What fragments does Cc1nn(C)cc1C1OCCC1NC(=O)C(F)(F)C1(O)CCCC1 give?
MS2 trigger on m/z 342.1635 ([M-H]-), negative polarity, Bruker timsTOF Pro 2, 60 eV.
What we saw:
# over 30%
94.011 [C2H2F2NO-], 95.062 [C5H7N2-], 132.032 [C7H4N2O-]
# 5 to 30%
106.029 [C6H4NO-], 133.041 [C7H5N2O-], 142.066, 184.050, 188.082 [C10H10N3O-]
